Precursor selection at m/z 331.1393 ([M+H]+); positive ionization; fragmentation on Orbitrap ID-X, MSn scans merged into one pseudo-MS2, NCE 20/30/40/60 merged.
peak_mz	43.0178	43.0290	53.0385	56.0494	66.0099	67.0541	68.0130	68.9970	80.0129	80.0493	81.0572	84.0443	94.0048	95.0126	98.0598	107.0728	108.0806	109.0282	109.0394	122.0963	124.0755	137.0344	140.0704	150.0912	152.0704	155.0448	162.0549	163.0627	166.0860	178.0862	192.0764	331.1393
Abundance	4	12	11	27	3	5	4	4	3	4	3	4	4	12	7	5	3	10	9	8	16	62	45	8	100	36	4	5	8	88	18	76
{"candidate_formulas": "C15H22O8 (+1.7 ppm), C16H18N4O4 (-2.4 ppm), C8H20ClFN8O3 (-3.2 ppm); 26 CHNOPSFCl formulas within 5 ppm", "formula": "C16H18N4O4", "groups": "amide; pyridine", "smiles": "Cc1cc(OC2CN(C(=O)c3ccc(=O)n(C)n3)C2)cc(=O)n1C", "name": "6-(3-((1,6-dimethyl-2-oxo-1,2-dihydropyridin-4-yl)oxy)azetidine-1-carbonyl)-2-methylpyridazin-3(2H)-one"}
